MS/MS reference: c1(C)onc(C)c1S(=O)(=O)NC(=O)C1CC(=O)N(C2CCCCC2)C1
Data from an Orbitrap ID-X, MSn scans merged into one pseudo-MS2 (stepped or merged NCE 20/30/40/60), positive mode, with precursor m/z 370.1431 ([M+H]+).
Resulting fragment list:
strong (>30%): 370.1423 [C16H24N3O5S+] 288.0650 [C10H14N3O5S+] 193.1334 [C11H17N2O+] 160.0061 [C5H6NO3S+] 112.1118 [C7H14N+] 111.0552 [C5H7N2O+] 98.0598 [C5H8NO+] 55.0542 [C4H7+]
